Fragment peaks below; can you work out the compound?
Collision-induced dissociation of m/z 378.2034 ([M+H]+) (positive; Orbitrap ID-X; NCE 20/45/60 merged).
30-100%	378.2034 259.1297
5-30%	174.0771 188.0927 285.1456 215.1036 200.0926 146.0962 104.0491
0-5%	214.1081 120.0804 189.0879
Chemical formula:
C20H23N7O
Propose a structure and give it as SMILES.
c1ccc(N2CCN(c3nc(N4CCOCC4)c4nccnc4n3)CC2)cc1
